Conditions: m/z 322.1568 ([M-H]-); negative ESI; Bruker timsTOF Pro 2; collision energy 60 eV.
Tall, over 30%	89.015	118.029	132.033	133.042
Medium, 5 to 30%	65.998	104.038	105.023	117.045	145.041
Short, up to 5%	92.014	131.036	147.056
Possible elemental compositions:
C19H21N3O2 (+2.2 ppm), C14H22ClN7 (+4.8 ppm), C11H26ClN7S (-5.6 ppm), C12H26N3O5P (+9.5 ppm); 28 CHNOPSFCl formulas within 10 ppm
Neutral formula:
C19H21N3O2
rdbe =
11
Structure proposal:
Cc1ccn(CC(=O)NCC(C)(C)c2ccccc2)c(=O)c1C#N
Exam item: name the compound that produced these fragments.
2-(3-cyano-4-methyl-2-oxo-1,2-dihydropyridin-1-yl)-N-(2-methyl-2-phenylpropyl)acetamide
